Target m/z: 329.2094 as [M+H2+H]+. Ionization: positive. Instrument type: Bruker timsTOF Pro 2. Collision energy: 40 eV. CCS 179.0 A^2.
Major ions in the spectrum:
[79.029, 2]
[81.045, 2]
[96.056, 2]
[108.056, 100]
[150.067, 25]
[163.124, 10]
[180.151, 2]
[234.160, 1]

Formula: C17H22N6O
Fragments: 150.067 C7H8N3O+, 108.056 C5H6N3+
Groups: pyrrolidine, pyrimidine
Smiles: Cc1cc(N2CCC(c3cc(O)nc(N)n3)C2)nc(C2CCC2)n1
